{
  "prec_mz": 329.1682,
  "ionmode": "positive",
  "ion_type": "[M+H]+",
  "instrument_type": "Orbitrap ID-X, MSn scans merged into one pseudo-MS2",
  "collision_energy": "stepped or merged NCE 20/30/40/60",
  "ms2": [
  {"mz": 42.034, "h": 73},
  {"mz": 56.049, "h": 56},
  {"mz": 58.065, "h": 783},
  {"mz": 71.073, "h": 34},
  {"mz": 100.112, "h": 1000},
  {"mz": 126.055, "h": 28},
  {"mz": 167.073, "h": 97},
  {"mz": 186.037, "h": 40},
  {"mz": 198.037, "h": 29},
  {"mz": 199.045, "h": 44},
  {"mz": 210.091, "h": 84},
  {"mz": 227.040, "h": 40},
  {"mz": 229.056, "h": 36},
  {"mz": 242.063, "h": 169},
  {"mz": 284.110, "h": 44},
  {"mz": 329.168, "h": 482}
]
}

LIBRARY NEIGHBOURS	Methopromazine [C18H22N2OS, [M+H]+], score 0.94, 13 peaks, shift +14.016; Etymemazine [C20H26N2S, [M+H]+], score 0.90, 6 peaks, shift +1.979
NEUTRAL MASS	328.1609
CANDIDATE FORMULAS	C19H24N2OS (0.0 ppm), C11H28N4O3S2 (+2.0 ppm), C16H22F2N2O3 (+3.3 ppm), C14H19F3N6 (-4.3 ppm), C10H24N4O8 (+4.6 ppm); 19 CHNOPSFCl formulas within 5 ppm
FORMULA	C19H24N2OS
PRECURSOR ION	C19H25N2OS+
FRAGMENTS	242.063 C14H12NOS+; 210.091 C14H12NO+; 199.045 C12H9NS+; 167.073 C12H9N+; 100.112 C6H14N+; 58.065 C3H8N+; 56.049 C3H6N+; 42.034 C2H4N+
DIAGNOSTIC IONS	58.065 = dimethyliminium
SMILES	COc1ccc2c(c1)N(CC(C)CN(C)C)c1ccccc1S2
NAME	Levomepromazine
